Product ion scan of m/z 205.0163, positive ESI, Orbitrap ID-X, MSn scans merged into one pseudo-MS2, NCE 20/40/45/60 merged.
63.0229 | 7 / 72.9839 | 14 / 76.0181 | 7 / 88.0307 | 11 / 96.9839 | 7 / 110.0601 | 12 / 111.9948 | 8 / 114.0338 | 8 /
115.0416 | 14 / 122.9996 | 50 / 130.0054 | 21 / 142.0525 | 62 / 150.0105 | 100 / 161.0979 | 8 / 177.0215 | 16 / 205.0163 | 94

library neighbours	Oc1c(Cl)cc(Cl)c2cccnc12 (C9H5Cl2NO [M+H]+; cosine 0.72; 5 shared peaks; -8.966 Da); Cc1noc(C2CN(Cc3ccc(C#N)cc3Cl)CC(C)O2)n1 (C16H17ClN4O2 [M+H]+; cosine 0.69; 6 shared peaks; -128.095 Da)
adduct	[M+H-H2O]+
candidate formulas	C10H7ClN2O2 (-0.1 ppm), C7H10O6S (-1.0 ppm), C6H5F3N4S (+4.0 ppm), C6H8FN2O4P (-4.4 ppm); 10 CHNOPSFCl formulas within 5 ppm
formula	C10H7ClN2O2
fragments	177.0215 C9H6ClN2+, 142.0525 C9H6N2+, 111.9948 C5H3ClN+
groups	carboxylic acid; pyridine; aryl chloride
smiles	O=C(O)c1cccn1-c1ncccc1Cl
